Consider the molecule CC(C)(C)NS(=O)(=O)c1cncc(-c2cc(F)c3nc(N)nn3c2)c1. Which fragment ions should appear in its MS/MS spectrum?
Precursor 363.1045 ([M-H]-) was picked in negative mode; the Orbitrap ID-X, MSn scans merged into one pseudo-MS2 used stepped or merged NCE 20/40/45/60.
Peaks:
- MAJOR, > 30 %: 243.079, 283.110, 363.103 [C15H16FN6O2S-]
- MODERATE, 5–30 %: 63.962 [O2S-], 166.041, 200.050, 227.061, 228.069 [C11H7FN5-], 244.063, 281.095, 307.041
- MINOR, ≤ 5 %: 136.044 [C4H10NO2S-], 242.084, 263.104, 292.030, 299.141
